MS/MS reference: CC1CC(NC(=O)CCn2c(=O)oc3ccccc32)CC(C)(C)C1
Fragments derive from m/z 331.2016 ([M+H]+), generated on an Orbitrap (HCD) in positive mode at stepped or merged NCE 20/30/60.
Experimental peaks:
- intense (30-100%): 69.0698 [C5H9+],148.0395 [C8H6NO2+],190.0499 [C10H8NO3+],331.2016 [C19H27N2O3+]
- moderate (5-30%): 55.0178 [C3H3O+],55.0542 [C4H7+],83.0854 [C6H11+],136.0396 [C7H6NO2+],207.0766 [C10H11N2O3+]
- faint (0-5%): 41.0386 [C3H5+],57.0698 [C4H9+],95.0492 [C6H7O+],105.0448,125.1323 [C9H17+],189.0658 [C10H9N2O2+],196.1697 [C12H22NO+]
